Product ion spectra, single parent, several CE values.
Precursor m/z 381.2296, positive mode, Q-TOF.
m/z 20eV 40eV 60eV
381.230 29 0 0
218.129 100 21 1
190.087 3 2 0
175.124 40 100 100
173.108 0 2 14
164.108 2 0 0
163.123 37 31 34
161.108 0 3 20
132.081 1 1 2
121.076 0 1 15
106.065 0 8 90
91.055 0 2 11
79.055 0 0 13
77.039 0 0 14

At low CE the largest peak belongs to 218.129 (C12H16N3O+); by high CE, 175.124 (C11H15N2+) is largest.
Adduct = [M+H]+
Fragments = 218.129 C12H16N3O+, 175.124 C11H15N2+, 173.108 C11H13N2+, 163.123 C10H15N2+, 161.108 C10H13N2+, 121.076 C7H9N2+, 106.065 C7H8N+, 91.055 C7H7+
Formula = C22H28N4O2
Smiles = COC1(c2ccccc2)CN(C(=O)NCc2ccc(C)nc2N2CCCC2)C1
